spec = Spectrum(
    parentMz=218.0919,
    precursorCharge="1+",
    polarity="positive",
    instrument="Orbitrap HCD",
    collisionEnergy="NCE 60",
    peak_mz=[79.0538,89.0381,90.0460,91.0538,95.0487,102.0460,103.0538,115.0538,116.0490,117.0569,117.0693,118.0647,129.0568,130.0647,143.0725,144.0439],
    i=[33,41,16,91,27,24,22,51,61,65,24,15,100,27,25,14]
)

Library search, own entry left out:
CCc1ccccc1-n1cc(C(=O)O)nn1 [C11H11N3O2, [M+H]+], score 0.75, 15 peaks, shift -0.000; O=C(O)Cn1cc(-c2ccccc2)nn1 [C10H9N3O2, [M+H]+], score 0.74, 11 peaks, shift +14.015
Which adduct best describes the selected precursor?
[M+H]+
From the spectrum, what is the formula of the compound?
C11H11N3O2
Elemental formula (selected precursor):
C11H12N3O2+
Assign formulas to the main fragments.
103.0538 C8H7+, 91.0538 C7H7+, 90.0460 C7H6+, 89.0381 C7H5+, 79.0538 C6H7+
Calc. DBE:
8
Does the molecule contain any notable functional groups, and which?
carboxylic acid, benzene ring
Enter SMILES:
CCc1ccc(-n2cc(C(=O)O)nn2)cc1
